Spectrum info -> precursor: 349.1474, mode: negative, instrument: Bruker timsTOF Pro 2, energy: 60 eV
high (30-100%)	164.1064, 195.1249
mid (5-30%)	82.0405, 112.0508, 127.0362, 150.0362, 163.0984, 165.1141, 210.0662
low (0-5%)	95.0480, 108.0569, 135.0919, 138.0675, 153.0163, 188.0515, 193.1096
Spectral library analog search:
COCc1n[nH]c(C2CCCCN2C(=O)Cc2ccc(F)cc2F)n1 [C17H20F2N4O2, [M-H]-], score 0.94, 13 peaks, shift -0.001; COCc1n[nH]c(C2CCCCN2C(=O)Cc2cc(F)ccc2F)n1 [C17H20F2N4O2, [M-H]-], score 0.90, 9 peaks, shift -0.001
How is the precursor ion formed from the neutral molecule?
[M-H]-
Possible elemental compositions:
C17H20F2N4O2 (-2.2 ppm), C11H25ClF2N4O4 (+4.1 ppm), C10H25F2N4O5P (+4.6 ppm), C15H26O9 (-8.6 ppm); 63 CHNOPSFCl formulas within 10 ppm
Top-ranked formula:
C17H20F2N4O2
What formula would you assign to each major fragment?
195.1249 C9H15N4O-; 165.1141 C8H13N4-; 163.0984 C8H11N4-
Double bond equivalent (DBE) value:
9
Name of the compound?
2-(2,6-difluorophenyl)-1-{2-[3-(methoxymethyl)-1H-1,2,4-triazol-5-yl]piperidin-1-yl}ethan-1-one
Molecular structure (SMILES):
COCc1n[nH]c(C2CCCCN2C(=O)Cc2c(F)cccc2F)n1
